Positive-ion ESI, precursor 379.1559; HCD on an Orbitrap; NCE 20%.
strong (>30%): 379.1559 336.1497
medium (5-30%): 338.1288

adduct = [M+H]+
neutral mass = 378.1481
formula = C24H18N4O
fragments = 338.1288 C22H16N3O+; 336.1497 C23H18N3+
class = Indoles and derivatives / Carbazoles
smiles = Cn1c2ccccc2c2c3c(c4c5ccccc5n(CCC#N)c4c21)CNC3=O
